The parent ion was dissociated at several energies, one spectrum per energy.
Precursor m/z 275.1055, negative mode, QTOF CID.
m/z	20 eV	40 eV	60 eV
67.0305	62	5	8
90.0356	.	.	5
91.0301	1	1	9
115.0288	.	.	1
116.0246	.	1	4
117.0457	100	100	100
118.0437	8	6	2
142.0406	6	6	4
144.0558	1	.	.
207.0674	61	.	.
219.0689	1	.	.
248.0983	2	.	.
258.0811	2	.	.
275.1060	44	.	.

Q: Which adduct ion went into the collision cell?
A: [M-H]-
Q: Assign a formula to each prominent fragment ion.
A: 207.0674 C12H7N4-, 117.0457 C7H5N2-, 67.0305 C3H3N2-
Q: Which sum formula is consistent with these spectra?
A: C15H12N6
Q: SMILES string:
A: N#Cc1ccc(NCc2cccnc2-n2cccn2)nc1
